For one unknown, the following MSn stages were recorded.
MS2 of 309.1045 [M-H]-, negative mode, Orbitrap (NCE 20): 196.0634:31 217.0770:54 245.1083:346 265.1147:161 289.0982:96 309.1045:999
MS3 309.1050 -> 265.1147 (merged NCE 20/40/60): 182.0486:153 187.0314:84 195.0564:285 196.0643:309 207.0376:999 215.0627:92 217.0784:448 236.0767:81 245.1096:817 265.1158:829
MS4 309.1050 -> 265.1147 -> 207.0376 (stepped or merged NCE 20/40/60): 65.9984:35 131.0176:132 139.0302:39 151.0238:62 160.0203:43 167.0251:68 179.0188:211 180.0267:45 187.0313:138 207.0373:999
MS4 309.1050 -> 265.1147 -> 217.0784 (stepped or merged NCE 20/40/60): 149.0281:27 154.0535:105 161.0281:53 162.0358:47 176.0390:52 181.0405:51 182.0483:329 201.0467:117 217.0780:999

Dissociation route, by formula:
C15H15F2N2O3- -(CO2)-> C14H15F2N2O- -(C4H10)-> C10H5F2N2O-
C15H15F2N2O3- -(CO2)-> C14H15F2N2O- -(C2H5F)-> C12H10FN2O-
Question: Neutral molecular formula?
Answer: C15H16F2N2O3
Question: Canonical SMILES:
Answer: Fc1cc2c(=O)c(C(=O)O)cn(CC)c2c(F)c1NCCC
